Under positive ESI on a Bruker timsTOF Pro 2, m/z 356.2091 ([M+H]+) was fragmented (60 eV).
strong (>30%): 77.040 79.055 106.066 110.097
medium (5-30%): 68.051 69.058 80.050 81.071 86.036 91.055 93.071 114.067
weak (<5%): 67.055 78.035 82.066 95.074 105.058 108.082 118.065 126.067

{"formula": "C19H25N5O2", "smiles": "CCn1c(C2C(C3CC3)CCN2C(=O)c2[nH]ccc2C2CC2)n[nH]c1=O"}
